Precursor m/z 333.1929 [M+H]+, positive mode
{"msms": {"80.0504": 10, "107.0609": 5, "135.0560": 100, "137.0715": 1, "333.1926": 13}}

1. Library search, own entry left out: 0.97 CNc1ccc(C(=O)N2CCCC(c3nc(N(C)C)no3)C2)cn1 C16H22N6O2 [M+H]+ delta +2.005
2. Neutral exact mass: 332.1848
3. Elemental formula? C17H24N4O3
4. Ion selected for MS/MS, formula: C17H25N4O3+
5. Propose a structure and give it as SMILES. CNc1ccc(C(=O)N2CCC(C3CCC(C(N)=O)O3)CC2)cn1
6. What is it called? (2R,5S)-5-{1-[6-(methylamino)pyridine-3-carbonyl]piperidin-4-yl}oxolane-2-carboxamide
7. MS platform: Bruker timsTOF Pro 2
8. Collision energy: 20/40/60 eV combined
9. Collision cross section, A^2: 176.9
